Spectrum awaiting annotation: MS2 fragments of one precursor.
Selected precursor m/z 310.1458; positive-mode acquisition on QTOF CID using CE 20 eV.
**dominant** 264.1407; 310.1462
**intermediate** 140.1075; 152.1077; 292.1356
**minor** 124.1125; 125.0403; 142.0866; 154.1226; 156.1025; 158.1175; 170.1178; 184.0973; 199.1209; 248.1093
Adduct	[M+H]+
Precursor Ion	C16H21FNO4+
Fragments	292.1356 C16H19FNO3+, 264.1407 C15H19FNO2+, 156.1025 C8H14NO2+, 140.1075 C8H14NO+
Neutral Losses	H2O (water) to 292.1356, CH2O2 (formic acid (or H2O + CO)) to 264.1407
Formula	C16H20FNO4
Groups	carboxylic acid, amide, benzene ring, aryl fluoride
Smiles	O=C(O)CC1CCCN(C(=O)COc2ccccc2F)CC1
Name	2-{1-[2-(2-fluorophenoxy)acetyl]azepan-4-yl}acetic acid
